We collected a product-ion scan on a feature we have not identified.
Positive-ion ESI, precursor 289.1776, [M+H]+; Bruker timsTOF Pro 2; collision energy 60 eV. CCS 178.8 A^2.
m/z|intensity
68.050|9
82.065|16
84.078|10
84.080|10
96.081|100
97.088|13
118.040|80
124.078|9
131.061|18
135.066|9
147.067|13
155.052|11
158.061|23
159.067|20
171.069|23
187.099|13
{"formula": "C14H20N6O", "name": "2-{4-[(6-amino-5-cyanopyridin-2-yl)amino]piperidin-1-yl}-N-methylacetamide", "smiles": "CNC(=O)CN1CCC(Nc2ccc(C#N)c(N)n2)CC1"}
